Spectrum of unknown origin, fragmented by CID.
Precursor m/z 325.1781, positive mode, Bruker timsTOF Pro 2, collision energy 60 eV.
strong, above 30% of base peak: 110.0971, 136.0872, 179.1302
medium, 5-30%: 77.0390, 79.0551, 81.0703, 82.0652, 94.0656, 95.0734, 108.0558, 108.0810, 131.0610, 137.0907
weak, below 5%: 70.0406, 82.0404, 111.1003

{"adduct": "[M+H]+", "neutral_mass": "324.1699", "precursor_ion": "C17H21N6O+", "fragments": "179.1302 C9H15N4+, 136.0872 C7H10N3+, 110.0971 C7H12N+, 94.0656 C6H8N+, 79.0551 C6H7+", "diagnostic_ions": "77.0390 = phenyl", "formula": "C17H20N6O", "rdbe": "11", "groups": "tertiary amine; benzene ring; piperidine", "smiles": "c1ccc(-c2noc(CN3CCCC(Cn4cncn4)C3)n2)cc1", "name": "1-[(3-phenyl-1,2,4-oxadiazol-5-yl)methyl]-3-[(1H-1,2,4-triazol-1-yl)methyl]piperidine"}
